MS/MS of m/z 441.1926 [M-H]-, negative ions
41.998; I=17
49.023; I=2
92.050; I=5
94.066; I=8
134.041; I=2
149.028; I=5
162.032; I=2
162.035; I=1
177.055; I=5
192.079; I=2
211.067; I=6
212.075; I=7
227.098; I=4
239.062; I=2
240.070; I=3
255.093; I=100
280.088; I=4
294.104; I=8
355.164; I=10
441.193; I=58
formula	C23H27FN4O4
fragments	212.075 C13H9FN2-; 94.066 C6H8N-; 41.998 CNO-
smiles	Cc1[nH]c(C=C2C(=O)Nc3ccc(F)cc32)c(C)c1C(=O)NCC(O)CN1CCOCC1
instrument	Orbitrap ID-X, MSn scans merged into one pseudo-MS2
collision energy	NCE 20/40/45/60 merged
